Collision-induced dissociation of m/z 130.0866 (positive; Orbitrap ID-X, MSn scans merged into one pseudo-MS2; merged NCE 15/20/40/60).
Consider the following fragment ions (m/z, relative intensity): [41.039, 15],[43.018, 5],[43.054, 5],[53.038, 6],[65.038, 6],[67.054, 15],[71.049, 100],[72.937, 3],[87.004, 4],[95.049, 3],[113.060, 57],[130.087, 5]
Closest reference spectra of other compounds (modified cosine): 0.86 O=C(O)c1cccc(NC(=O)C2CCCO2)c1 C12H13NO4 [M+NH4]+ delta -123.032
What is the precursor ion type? [M+H]+
Formula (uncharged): C6H11NO2
Precursor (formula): C6H12NO2+
What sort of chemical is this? Carboxylic acids and derivatives / Amino acids, peptides, and analogues
Substructures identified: carboxylic acid, primary amine
Exam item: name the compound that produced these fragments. vigabatrin
SMILES: C=CC(N)CCC(=O)O
